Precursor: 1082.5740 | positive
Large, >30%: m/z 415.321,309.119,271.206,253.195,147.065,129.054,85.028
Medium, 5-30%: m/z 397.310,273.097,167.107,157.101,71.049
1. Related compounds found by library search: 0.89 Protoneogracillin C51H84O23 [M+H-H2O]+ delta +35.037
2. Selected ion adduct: [M+NH4]+
3. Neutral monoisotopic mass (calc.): 1064.5403
4. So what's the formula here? C51H84O23
5. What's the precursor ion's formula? C51H88NO23+
6. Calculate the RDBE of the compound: 10
7. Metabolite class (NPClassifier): Terpenoids / Steroids / Furostane steroids
8. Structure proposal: CC(CCC1(O)OC2CC3C4CC=C5CC(OC6OC(CO)C(OC7OC(CO)C(O)C(O)C7O)C(O)C6OC6OC(C)C(O)C(O)C6O)CCC5(C)C4CCC3(C)C2C1C)COC1OC(CO)C(O)C(O)C1O
9. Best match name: Protodeltonin
10. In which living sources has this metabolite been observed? Balanites aegyptiaca, Trigonella foenum-graecum, Dioscorea sinoparviflora, Dioscorea saxatilis, among others
11. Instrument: Orbitrap ID-X, MSn scans merged into one pseudo-MS2
12. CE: merged NCE 15/20/40/60
